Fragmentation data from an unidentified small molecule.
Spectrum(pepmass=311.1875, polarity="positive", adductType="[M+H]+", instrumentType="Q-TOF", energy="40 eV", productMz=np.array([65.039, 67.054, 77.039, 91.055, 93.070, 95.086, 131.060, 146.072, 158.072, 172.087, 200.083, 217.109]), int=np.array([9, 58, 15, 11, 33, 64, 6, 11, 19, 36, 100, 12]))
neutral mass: 310.1794
precursor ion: C18H23N4O+
fragments: 200.083 C11H10N3O+; 95.086 C7H11+; 67.054 C5H7+
diagnostic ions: 77.039 = phenyl
formula: C18H22N4O
rdbe: 10
groups: amide; benzene ring
name: N-(dicyclopropylmethyl)-3-(4-phenyl-4H-1,2,4-triazol-3-yl)propanamide
smiles: O=C(CCc1nncn1-c1ccccc1)NC(C1CC1)C1CC1
